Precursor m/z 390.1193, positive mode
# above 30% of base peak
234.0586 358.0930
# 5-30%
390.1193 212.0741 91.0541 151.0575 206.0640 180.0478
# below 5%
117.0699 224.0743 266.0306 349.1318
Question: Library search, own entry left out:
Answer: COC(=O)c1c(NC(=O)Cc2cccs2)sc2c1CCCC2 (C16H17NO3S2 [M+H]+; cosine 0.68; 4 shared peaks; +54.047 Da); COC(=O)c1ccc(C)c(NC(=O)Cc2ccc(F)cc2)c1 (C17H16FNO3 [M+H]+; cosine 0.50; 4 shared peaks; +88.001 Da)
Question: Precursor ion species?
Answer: [M+H]+
Question: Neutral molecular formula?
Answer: C20H23NO3S2
Question: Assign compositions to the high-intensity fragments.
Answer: 358.0930 C19H20NO2S2+, 234.0586 C12H12NO2S+, 212.0741 C10H14NO2S+
Question: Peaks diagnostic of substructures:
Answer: 91.0541 = benzyl/tropylium
Question: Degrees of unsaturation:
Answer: 10
Question: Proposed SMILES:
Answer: N(C(=O)C(C)SCc1ccccc1)c1sc2c(c1C(=O)OC)CCCC2
Question: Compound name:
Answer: methyl 2-{[2-(benzylsulfanyl)propanoyl]amino}-4,5,6,7-tetrahydro-1-benzothiophene-3-carboxylate
Question: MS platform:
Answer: Orbitrap ID-X
Question: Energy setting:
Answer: NCE 15%
